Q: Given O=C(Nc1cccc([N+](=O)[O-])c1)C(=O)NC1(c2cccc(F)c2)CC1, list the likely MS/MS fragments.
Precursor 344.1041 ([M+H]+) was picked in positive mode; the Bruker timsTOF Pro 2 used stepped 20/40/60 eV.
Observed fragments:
strong (>30%): 152.088 [C9H11FN+] 135.061 [C9H8F+] 178.067 [C10H9FNO+] 115.055
medium (5-30%): 133.046 [C9H6F+] 109.046 [C7H6F+] 137.036 165.030 [C7H5N2O3+] 160.057 [C10H7FN+] 344.104 [C17H15FN3O4+]
weak (<5%): 139.050 [C6H7N2O2+] 122.041 [C7H5FN+]
Ion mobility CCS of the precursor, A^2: 184.4
